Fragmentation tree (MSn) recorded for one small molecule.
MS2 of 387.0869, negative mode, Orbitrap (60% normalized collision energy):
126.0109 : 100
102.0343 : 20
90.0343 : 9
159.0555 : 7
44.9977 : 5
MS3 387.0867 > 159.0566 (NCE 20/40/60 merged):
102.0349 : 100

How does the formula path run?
C18H16ClN4O4- -(C9H9ClN2O3)-> C9H7N2O-
Adduct: [M+HCOO]-
Formula: C17H15ClN4O2
Smiles: Cn1nc(CNC(=O)Nc2ccccc2Cl)c2ccccc2c1=O
